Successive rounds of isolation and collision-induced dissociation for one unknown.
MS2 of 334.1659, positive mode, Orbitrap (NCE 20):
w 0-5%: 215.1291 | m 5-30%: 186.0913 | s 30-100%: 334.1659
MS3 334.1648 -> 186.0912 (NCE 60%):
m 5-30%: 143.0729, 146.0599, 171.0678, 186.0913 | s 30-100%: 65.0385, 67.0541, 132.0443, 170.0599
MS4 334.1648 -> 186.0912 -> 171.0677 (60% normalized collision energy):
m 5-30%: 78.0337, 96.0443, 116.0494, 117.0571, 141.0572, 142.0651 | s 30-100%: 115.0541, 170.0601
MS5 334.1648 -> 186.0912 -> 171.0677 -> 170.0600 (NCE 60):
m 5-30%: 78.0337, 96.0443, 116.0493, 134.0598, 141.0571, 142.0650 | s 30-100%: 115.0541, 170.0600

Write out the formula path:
C19H20N5O+ -(C7H8N4)-> C12H12NO+ -(CH3)-> C11H9NO+ -(H)-> C11H8NO+
ADDUCT: [M+H]+
FORMULA: C19H19N5O
SMILES: Cn1c(N2CCCC(c3nc4ccccc4o3)C2)nc2cccnc21
